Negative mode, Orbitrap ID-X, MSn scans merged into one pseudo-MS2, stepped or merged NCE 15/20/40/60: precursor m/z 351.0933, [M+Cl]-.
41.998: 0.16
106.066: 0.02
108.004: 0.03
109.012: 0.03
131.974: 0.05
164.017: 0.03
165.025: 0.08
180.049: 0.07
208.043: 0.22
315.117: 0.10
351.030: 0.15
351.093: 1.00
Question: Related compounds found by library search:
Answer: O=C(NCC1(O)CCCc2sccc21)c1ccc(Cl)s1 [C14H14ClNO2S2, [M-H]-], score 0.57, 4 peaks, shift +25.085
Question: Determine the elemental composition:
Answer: C17H20N2O2S
Question: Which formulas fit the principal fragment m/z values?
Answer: 315.117 C17H19N2O2S-, 208.043 C10H10NO2S-, 41.998 CNO-
Question: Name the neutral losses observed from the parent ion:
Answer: ClH (hydrogen chloride) to 315.117
Question: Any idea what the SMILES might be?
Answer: CSc1ccc(C(O)CNC(=O)Nc2ccccc2C)cc1
